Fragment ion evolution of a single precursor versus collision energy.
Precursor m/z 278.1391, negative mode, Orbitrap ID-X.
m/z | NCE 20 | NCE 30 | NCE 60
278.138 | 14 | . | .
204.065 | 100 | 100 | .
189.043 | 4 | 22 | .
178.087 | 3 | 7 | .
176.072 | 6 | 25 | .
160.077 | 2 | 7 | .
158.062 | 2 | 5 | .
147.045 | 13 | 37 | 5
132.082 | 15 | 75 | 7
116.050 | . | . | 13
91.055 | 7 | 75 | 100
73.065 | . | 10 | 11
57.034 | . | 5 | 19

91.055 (C7H7-) becomes the base peak at high energy, while 204.065 (C11H10NO3-) holds that role at low energy.
Which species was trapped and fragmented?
[M-H]-
MS2 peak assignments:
204.065 C11H10NO3-, 189.043 C10H7NO3-, 176.072 C10H10NO2-, 147.045 C9H7O2-, 132.082 C9H10N-, 116.050 C8H6N-, 91.055 C7H7-, 73.065 C4H9O-
Molecular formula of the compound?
C15H21NO4
Elucidated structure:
CN(C(=O)OC(C)(C)C)C(Cc1ccccc1)C(=O)O
So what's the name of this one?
Boc-N-Me-Phe-OH
